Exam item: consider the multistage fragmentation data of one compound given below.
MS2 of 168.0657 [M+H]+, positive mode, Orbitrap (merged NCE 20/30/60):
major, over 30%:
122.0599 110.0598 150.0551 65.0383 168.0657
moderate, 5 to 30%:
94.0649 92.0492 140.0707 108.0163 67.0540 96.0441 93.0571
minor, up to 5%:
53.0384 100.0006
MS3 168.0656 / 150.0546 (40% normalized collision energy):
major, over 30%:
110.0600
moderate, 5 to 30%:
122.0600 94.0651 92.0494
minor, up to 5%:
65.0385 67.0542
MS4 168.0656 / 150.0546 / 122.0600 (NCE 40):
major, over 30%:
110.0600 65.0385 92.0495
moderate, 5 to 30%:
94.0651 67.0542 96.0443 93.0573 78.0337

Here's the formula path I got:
C8H10NO3+, minus H2O gives C8H8NO2+, minus CO gives C7H8NO+
1. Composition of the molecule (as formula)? C8H9NO3
2. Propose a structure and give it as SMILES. Cc1cccn(CC(=O)O)c1=O
